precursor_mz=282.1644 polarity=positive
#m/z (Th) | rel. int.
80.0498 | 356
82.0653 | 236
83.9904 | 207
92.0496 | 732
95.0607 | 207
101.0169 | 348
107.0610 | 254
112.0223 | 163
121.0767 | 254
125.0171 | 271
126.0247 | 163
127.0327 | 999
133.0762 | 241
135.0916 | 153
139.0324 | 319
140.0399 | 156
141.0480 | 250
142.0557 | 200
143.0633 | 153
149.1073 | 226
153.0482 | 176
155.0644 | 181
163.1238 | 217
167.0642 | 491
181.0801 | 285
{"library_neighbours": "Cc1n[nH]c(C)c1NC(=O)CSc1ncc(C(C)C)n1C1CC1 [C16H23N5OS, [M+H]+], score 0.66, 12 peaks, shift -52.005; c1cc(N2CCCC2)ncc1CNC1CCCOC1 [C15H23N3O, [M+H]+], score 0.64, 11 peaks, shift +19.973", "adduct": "[M+H]+", "formula": "C14H23N3OS", "precursor_ion": "C14H24N3OS+", "fragments": "181.0801 C9H13N2S+; 167.0642 C8H11N2S+; 139.0324 C6H7N2S+; 92.0496 C6H6N+; 80.0498 C5H6N+", "smiles": "CC(C)c1cnc(SC(C(N)=O)C(C)C)n1C1CC1", "instrument": "Bruker timsTOF Pro 2", "collision_energy": "60 eV", "ccs": "164.1"}
